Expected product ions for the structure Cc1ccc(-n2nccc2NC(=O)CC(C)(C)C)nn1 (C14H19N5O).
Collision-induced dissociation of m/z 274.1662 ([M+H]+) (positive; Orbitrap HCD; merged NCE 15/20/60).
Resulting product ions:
57.070 19; 71.085 3; 80.049 3; 81.057 3; 93.044 4; 99.080 5; 109.063 9; 110.071 3; 159.066 4; 176.093 100; 274.166 6
